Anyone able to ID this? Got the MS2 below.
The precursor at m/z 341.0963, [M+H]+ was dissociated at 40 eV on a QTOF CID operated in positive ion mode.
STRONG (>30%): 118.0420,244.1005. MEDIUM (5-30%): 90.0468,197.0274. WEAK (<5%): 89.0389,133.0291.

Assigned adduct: [M+H]+. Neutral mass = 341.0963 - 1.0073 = 340.0890 Da.
Elemental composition C18H16N2O3S (+2.5 ppm, RDBE 12), picked from 97 formulas within 10 ppm.
Fragment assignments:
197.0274 C9H9O3S+, loss of C9H8N2
118.0420 C8H6O+, loss of C10H11N2O2S
90.0468 C7H6+, loss of C11H11N2O3S
89.0389 C7H5+, loss of C11H12N2O3S
Likely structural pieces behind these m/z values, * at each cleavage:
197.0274 *C(=O)c1ccc(CS(C)(=O)=O)cc1
118.0420 *Cc1ccc(C(*)=O)cc1
90.0468 *Cc1ccc(*)cc1
89.0389 *Cc1ccc(*)cc1
Match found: C18H16N2O3S / N(C(=O)c1ccc(CS(C)(=O)=O)cc1)c1cccc2cccnc12
